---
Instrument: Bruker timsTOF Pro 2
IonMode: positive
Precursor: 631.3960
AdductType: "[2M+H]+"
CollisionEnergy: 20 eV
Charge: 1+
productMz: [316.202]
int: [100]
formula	C18H25N3O2
precursor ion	C36H51N6O4+
rdbe	8
